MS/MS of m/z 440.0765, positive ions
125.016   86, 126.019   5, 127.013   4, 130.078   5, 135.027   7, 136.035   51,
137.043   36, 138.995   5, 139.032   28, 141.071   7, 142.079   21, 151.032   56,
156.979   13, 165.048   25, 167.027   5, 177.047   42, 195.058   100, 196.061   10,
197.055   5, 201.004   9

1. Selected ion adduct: [M+H]+
2. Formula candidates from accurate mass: C21H17F4NOS2 (+1.0 ppm), C12H21Cl2F6N3OS (+1.3 ppm), C20H22ClNO4S2 (+3.1 ppm), C14H15ClN9O4P (+4.3 ppm), C20H13N3O9 (+9.2 ppm); 295 CHNOPSFCl formulas within 10 ppm
3. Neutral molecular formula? C20H22ClNO4S2
4. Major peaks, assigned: 195.058 C11H12ClO+, 151.032 C9H8Cl+, 125.016 C7H6Cl+
5. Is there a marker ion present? 125.016 = chlorobenzyl
6. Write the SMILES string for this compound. CC1CC(NC(=O)C2(c3ccccc3Cl)CCOCC2)c2ccsc2S1(=O)=O
7. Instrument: Bruker timsTOF Pro 2
8. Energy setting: 40 eV
9. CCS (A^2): 187.9
